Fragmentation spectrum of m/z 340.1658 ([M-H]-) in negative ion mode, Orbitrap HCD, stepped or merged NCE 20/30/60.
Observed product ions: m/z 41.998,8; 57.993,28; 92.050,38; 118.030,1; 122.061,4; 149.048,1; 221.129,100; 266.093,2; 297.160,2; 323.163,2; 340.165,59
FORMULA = C19H23N3O3
SMILES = CCCCN(Cc1ccc(C(=O)NO)cc1)C(=O)Nc1ccccc1
NAME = Nexturastat A
